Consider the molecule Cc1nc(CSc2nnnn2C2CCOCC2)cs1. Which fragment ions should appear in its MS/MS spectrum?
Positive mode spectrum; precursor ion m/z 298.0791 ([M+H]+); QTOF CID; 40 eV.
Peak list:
70.9959:39 76.9520:24 100.0224:18[C4H6NS+] 102.9676:71 112.0223:100[C5H6NS+] 143.9941:64[C5H6NS2+] 157.0023:4
Collision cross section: 168.6
